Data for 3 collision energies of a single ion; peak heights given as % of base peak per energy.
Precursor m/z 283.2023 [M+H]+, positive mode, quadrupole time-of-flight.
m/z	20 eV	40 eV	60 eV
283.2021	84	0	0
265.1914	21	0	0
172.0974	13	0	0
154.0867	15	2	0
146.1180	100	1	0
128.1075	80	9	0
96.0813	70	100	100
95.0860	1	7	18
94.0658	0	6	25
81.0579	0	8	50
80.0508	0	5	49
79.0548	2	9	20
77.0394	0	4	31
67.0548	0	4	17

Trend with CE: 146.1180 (C7H16NO2+) dominant early, 96.0813 (C6H10N+) dominant late.
Fragments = 265.1914 C15H25N2O2+; 172.0974 C8H14NO3+; 154.0867 C8H12NO2+; 146.1180 C7H16NO2+; 128.1075 C7H14NO+; 96.0813 C6H10N+; 95.0860 C7H11+; 94.0658 C6H8N+
Formula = C15H26N2O3
Smiles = COCC1(O)CCN(C(=O)NCC2=CCCCC2)CC1
